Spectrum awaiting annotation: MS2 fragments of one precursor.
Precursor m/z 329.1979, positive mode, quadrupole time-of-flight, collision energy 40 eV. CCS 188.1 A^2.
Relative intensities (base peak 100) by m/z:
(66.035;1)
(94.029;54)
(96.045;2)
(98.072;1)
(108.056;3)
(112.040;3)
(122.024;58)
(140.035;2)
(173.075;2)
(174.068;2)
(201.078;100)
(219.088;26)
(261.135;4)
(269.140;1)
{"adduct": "[M+H]+", "formula": "C18H24N4O2", "smiles": "Cc1c(NC(=O)c2cccc(OC(C)C)n2)cnn1C1CCCC1"}
